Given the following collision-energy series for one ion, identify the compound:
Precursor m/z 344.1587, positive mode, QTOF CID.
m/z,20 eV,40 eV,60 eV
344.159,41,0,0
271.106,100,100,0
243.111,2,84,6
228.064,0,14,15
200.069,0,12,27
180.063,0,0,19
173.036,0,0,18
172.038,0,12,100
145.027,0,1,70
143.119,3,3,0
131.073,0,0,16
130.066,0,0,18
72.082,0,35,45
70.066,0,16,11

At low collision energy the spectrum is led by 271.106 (C13H14F3N2O+); at high energy, 172.038 (C8H5F3N+) takes over.
1. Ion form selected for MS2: [M+H]+
2. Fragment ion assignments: 271.106 C13H14F3N2O+; 243.111 C12H14F3N2+; 228.064 C11H9F3NO+; 200.069 C10H9F3N+; 172.038 C8H5F3N+; 145.027 C7H4F3+; 131.073 C9H9N+; 72.082 C4H10N+
3. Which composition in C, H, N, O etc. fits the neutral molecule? C16H20F3N3O2
4. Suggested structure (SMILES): C1(N(C)CCC(=O)NC)CCN(c2ccc(C(F)(F)F)cc2)C1=O
5. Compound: N-methyl-3-[methyl({2-oxo-1-[4-(trifluoromethyl)phenyl]pyrrolidin-3-yl})amino]propanamide
